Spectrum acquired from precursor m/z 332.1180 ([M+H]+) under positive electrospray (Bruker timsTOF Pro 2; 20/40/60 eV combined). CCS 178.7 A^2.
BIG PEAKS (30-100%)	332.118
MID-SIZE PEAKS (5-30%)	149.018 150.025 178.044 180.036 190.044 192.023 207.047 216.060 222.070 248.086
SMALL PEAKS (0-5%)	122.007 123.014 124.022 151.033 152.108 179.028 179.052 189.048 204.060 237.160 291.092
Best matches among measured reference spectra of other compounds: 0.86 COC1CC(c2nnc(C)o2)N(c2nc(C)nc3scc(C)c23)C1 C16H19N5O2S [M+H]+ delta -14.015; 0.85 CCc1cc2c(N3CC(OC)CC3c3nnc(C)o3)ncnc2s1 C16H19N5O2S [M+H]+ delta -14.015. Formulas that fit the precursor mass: C10H20F2N3O5P (-0.4 ppm), C15H17N5O2S (+1.3 ppm), C14H19ClFN3O3 (+2.5 ppm), C14H22Cl2F3N (+7.8 ppm), C19H19ClFNO (-9.7 ppm); 58 CHNOPSFCl formulas within 10 ppm. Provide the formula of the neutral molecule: C15H17N5O2S. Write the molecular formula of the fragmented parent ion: C15H18N5O2S+. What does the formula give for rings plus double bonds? 10. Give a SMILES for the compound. COC1CC(c2nnc(C)o2)N(c2ncnc3sc(C)cc23)C1.
